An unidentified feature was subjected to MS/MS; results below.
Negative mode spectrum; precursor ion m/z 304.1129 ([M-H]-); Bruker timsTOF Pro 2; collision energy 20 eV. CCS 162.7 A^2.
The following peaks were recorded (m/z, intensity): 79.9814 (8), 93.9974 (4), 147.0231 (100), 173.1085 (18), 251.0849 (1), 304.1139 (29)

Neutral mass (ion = [M-H]-): 304.1129 + 1.0073 = 305.1202 Da.
We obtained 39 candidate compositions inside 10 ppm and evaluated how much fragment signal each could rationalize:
C15H19N3O2S +1.2 ppm, 100%
C12H20FN3O3S -2.5 ppm, 100%
C13H21FNO4P +3.1 ppm, 100%
C9H21F2N3O4S -6.3 ppm, 99%
Tied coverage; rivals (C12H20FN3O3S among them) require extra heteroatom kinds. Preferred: C15H19N3O2S, +1.2 ppm, RDBE 8.
Breaking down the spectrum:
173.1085 C11H13N2-, loss of C4H5NO2S
147.0231 C4H7N2O2S-, loss of C11H11N
93.9974 CH4NO2S-, loss of C14H14N2
79.9814 H2NO2S-, loss of C15H16N2
Each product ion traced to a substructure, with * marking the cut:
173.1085 *NCCc1c[nH]c2c(C)cccc12
147.0231 *NS(=O)(=O)CCCC#N
79.9814 *NS(*)(=O)=O
On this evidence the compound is 3-cyano-N-[2-(7-methyl-1H-indol-3-yl)ethyl]propane-1-sulfonamide (C15H19N3O2S), SMILES O=S(=O)(CCCC#N)NCCc1c[nH]c2c(C)cccc12.
